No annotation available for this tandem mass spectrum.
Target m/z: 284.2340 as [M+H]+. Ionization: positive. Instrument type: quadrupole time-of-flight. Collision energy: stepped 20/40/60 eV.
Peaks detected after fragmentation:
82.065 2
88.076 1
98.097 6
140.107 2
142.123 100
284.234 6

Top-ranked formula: C15H29N3O2
Compound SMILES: CN(CC(=O)NCC1CC1)CC1CCN(CCO)CC1
